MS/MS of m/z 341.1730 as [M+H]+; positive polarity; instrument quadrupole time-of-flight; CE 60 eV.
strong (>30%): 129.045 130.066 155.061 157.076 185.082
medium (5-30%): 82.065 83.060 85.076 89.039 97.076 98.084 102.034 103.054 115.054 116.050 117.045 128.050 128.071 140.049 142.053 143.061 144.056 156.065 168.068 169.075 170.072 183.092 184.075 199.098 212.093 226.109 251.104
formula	C17H20N6O2
fragments	251.104 C13H11N6+; 226.109 C12H12N5+; 212.093 C11H10N5+; 185.082 C10H9N4+; 98.084 C5H10N2+; 97.076 C5H9N2+; 85.076 C4H9N2+; 83.060 C4H7N2+
smiles	C1CN(C(=O)COC)CCN1c1nn2c(C)nnc2c2ccccc12
name	2-methoxy-1-(4-{3-methyl-[1,2,4]triazolo[3,4-a]phthalazin-6-yl}piperazin-1-yl)ethan-1-one
